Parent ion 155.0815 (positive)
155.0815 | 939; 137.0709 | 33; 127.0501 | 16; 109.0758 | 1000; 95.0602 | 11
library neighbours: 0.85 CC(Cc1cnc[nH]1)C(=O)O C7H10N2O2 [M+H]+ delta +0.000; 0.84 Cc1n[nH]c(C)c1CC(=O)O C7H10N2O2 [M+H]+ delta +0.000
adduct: [M+H]+
formula: C7H10N2O2
fragments: 137.0709 C7H9N2O+, 109.0758 C6H9N2+
smiles: CC(C(=O)O)c1cnn(C)c1
instrument: Orbitrap ID-X
collision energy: NCE 20%
